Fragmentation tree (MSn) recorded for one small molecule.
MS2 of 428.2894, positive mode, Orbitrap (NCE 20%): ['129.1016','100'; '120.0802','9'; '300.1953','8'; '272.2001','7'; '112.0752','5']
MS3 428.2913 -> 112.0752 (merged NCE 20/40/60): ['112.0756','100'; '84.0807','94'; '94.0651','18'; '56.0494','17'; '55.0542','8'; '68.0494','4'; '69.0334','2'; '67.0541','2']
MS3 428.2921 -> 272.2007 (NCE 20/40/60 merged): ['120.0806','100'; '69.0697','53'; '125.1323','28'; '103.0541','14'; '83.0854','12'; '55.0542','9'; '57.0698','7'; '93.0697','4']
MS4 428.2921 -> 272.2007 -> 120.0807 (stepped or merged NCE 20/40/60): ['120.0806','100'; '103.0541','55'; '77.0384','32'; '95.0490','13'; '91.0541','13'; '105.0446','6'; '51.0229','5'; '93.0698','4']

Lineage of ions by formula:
C25H38N3O3+ -(C19H28N2O2)-> C6H10NO+
C25H38N3O3+ -(C7H12N2O2)-> C18H26NO+ -(C10H16O)-> C8H10N+
adduct: [M+H]+
formula: C25H37N3O3
smiles: CC(C)C1CCC(C(=O)NC(Cc2ccccc2)C(=O)N2CCC(C(N)=O)CC2)CC1
